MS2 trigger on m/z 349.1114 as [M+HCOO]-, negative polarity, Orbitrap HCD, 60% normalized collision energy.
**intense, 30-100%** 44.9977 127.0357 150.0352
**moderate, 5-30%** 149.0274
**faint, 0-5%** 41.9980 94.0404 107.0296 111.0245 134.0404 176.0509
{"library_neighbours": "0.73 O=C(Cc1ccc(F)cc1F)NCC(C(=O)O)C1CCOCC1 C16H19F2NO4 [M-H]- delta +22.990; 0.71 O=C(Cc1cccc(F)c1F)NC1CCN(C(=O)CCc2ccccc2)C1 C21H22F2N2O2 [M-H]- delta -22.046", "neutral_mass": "304.1136", "formula": "C15H14F2N4O", "fragments": "107.0296 C7H4F-", "smiles": "O=C(Cc1ccc(F)cc1F)NC1CN(c2cnccn2)C1", "name": "2-(2,4-difluorophenyl)-N-[1-(pyrazin-2-yl)azetidin-3-yl]acetamide"}
